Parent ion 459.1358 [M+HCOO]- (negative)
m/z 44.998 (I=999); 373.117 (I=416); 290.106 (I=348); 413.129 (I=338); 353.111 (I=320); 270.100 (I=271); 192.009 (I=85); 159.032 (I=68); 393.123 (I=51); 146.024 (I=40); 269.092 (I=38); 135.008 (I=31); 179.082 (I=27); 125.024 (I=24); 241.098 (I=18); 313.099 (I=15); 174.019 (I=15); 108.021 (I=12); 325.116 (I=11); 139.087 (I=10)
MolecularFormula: C17H20F6N2O3. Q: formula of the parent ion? C18H21F6N2O5-. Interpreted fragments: 413.129 C17H19F6N2O3-, 393.123 C17H18F5N2O3-, 373.117 C17H17F4N2O3-, 353.111 C15H15F6N2O-. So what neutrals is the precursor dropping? CH2O2 (formic acid from the adduct) to 413.129. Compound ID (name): flecainide. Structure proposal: O=C(NCC1CCCCN1)c1cc(OCC(F)(F)F)ccc1OCC(F)(F)F. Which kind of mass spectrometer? Orbitrap ID-X, MSn scans merged into one pseudo-MS2. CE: NCE 15/20/40/60 merged.
